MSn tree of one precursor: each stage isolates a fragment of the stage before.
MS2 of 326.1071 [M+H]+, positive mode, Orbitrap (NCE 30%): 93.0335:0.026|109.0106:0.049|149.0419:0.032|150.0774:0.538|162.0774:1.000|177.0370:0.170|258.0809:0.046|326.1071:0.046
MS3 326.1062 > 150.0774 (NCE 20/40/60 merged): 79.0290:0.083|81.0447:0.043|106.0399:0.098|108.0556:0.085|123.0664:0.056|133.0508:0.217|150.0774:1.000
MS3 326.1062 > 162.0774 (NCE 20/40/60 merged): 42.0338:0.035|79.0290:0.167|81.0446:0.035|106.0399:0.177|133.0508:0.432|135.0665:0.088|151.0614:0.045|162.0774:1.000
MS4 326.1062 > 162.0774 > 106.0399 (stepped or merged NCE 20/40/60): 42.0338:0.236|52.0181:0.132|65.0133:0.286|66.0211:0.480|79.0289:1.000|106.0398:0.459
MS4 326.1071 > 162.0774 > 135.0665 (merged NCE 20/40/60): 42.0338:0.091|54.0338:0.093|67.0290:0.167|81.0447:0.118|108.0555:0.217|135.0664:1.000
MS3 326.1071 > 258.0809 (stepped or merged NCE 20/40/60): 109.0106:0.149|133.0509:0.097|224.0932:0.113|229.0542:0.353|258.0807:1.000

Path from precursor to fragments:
C16H16N5OS+ -(C10H8OS)-> C6H8N5+
C16H16N5OS+ -(C9H8OS)-> C7H8N5+ -(C2H4N2)-> C5H4N3+
C16H16N5OS+ -(C9H8OS)-> C7H8N5+ -(CHN)-> C6H7N4+
C16H16N5OS+ -(C4H4O)-> C12H12N5S+
{"formula": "C16H15N5OS", "smiles": "C(Nc1ncnc2c1ncn2C)C(c1ccsc1)c1ccco1"}
